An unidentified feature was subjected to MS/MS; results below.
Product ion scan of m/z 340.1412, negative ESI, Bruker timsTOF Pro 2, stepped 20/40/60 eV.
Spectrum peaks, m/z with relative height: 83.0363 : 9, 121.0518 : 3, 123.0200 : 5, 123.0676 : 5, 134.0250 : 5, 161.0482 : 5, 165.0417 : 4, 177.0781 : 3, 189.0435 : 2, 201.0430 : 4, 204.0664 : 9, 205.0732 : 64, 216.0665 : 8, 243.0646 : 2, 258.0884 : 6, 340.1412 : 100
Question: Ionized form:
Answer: [M-H]-
Question: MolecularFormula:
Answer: C17H19N5O3
Question: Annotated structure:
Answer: C(=O)(Nc1nncn1C1CC1)C1CC(=O)N(c2ccc(OC)cc2)C1
